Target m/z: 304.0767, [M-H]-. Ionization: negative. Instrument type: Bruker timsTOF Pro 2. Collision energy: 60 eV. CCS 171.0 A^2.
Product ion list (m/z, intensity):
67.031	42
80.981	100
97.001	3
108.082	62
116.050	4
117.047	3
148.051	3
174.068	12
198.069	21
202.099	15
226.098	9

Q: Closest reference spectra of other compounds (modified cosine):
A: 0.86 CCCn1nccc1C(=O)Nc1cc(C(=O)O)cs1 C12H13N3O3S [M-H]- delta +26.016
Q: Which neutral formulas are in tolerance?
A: C10H18ClF2NO5 (-0.6 ppm), C8H14F3N3O6 (+1.7 ppm), C14H15N3O3S (+1.8 ppm), C8H15ClF3N5O2 (-8.7 ppm); 52 CHNOPSFCl formulas within 10 ppm
Q: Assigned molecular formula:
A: C14H15N3O3S
Q: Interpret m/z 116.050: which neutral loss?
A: C6H8N2O3S
Q: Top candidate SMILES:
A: O=C(O)c1csc(NC(=O)c2ccnn2CC2CCC2)c1
